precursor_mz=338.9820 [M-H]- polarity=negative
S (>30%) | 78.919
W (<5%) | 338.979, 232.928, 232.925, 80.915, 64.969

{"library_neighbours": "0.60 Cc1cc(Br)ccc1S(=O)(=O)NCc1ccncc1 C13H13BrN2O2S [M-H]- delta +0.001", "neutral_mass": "339.9881", "formula": "C13H13BrN2O2S", "fragments": "78.919 Br-, 64.969 HO2S-", "diagnostic_ions": "78.919 = bromide", "groups": "sulfonamide; benzene ring; pyridine; aryl bromide", "smiles": "c1(S(=O)(=O)NCc2cccnc2)cc(C)cc(Br)c1", "instrument": "Bruker timsTOF Pro 2", "collision_energy": "40 eV", "ccs": "168.5"}
